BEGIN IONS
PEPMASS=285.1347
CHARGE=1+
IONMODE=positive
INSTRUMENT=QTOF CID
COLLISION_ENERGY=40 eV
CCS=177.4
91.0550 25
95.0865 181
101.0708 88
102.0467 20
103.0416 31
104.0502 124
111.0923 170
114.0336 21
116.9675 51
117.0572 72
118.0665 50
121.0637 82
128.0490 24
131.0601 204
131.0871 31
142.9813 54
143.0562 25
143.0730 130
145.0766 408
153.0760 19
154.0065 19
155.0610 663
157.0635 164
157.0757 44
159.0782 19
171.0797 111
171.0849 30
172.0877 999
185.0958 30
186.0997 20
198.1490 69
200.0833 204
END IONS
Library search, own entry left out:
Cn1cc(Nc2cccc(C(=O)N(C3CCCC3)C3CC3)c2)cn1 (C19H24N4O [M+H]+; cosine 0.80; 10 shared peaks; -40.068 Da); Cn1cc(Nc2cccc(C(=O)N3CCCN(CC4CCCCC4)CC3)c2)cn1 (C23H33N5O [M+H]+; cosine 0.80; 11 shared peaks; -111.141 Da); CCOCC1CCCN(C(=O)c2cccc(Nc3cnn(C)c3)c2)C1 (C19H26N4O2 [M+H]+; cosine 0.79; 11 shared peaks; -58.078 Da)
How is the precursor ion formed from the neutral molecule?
[M+H-NH3]+
What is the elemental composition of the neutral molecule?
C15H19N5O2
What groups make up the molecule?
amide, aniline nitrogen, benzene ring, pyrazole
Inferred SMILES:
CN(CCC(N)=O)C(=O)c1cccc(Nc2cnn(C)c2)c1
Which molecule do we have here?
3-(N-methyl-1-{3-[(1-methyl-1H-pyrazol-4-yl)amino]phenyl}formamido)propanamide
